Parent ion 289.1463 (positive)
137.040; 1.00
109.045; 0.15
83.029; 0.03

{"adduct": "[M+H]+", "candidate_formulas": "C15H17FN4O (+1.3 ppm), C14H24O4S (-1.8 ppm), C11H22F2O6 (+2.0 ppm), C10H17F5N4 (+5.9 ppm), C17H20O4 (+9.9 ppm); 24 CHNOPSFCl formulas within 10 ppm", "formula": "C15H17FN4O", "diagnostic_ions": "109.045 = fluorobenzyl", "rdbe": "9", "smiles": "Cc1ccc(C(=O)N2CCCCC2c2nnc[nH]2)c(F)c1", "instrument": "Bruker timsTOF Pro 2", "collision_energy": "40 eV", "ccs": "163.7"}
